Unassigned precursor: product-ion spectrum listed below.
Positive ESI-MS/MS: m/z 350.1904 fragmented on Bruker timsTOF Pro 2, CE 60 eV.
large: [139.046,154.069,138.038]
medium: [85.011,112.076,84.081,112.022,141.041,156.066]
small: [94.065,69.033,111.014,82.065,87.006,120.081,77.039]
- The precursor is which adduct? [M+H]+
- State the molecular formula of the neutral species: C18H27N3O2S
- Assigned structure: CC(C)c1nc(C(C)NC(=O)C2CCN(C(=O)C3CC3)CC2)cs1
